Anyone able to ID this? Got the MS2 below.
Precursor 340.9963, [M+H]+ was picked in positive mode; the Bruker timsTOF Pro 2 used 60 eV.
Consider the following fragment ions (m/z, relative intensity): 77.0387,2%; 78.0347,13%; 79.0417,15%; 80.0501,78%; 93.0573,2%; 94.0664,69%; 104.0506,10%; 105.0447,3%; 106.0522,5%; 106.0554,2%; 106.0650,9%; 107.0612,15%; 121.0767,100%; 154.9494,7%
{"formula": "C13H13BrN2O2S", "groups": "sulfonamide, benzene ring, pyridine, aryl bromide", "smiles": "CC(NS(=O)(=O)c1cccc(Br)c1)c1ccncc1"}
